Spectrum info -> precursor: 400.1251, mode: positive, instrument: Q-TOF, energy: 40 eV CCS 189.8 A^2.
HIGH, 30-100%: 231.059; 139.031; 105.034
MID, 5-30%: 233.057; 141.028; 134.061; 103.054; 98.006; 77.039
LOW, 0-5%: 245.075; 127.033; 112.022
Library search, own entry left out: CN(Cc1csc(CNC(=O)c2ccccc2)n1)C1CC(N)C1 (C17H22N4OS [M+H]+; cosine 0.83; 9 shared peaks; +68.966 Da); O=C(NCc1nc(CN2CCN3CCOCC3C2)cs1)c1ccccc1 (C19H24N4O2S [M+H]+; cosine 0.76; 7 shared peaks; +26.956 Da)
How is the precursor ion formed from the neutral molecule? [M+H]+
Which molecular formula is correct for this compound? C21H22ClN3OS
Q: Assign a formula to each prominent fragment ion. 231.059 C12H11N2OS+, 139.031 C8H8Cl+, 105.034 C7H5O+
Q: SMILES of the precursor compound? CC(c1ccccc1Cl)N(C)Cc1csc(CNC(=O)c2ccccc2)n1
